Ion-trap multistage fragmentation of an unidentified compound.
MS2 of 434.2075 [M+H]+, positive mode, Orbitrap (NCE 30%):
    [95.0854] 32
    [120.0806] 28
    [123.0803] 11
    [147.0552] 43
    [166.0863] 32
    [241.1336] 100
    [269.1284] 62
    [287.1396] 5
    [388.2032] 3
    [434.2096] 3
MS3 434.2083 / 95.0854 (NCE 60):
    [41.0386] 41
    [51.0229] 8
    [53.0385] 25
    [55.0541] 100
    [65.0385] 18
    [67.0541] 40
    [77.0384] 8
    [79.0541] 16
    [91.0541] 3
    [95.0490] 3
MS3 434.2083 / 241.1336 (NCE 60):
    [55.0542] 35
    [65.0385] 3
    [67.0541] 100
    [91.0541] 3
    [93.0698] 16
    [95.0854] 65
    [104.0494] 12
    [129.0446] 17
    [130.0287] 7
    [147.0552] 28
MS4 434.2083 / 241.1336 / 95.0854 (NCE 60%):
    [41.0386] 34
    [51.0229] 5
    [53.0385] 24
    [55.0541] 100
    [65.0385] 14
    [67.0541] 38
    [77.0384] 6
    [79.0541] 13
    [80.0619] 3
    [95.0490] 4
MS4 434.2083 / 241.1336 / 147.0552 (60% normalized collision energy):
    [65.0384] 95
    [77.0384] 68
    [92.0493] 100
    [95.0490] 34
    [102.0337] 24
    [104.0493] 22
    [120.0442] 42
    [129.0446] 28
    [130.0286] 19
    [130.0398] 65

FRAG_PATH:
C25H28N3O4+, minus C18H17N3O4 gives C7H11+
C25H28N3O4+, minus C10H11NO3 gives C15H17N2O+, minus C8H6N2O gives C7H11+
C25H28N3O4+, minus C10H11NO3 gives C15H17N2O+, minus C7H10 gives C8H7N2O+
Formula	C25H27N3O4
Name	N-()trans-4-)(4-oxoquinazolin-3(4H)-yl)methyl(cyclohexylcarbonyl)-L-phenylalanine
Smiles	O=C(NC(Cc1ccccc1)C(=O)O)C1CCC(Cn2cnc3ccccc3c2=O)CC1
